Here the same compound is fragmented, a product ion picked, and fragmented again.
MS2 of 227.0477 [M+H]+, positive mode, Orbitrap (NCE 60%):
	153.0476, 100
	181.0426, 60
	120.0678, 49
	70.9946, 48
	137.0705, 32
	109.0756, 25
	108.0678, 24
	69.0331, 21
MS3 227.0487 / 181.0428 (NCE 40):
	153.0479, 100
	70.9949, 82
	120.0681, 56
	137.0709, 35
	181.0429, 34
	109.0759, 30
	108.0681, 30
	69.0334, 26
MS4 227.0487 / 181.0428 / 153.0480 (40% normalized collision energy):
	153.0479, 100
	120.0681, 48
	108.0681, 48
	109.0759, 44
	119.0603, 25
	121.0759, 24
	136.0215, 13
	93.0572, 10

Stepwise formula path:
C9H11N2O3S+, minus CH2O2 gives C8H9N2OS+, minus CO gives C7H9N2S+
Q: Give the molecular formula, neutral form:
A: C9H10N2O3S
Q: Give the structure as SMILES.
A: O=C(O)Cc1csc(N2CCCC2=O)n1
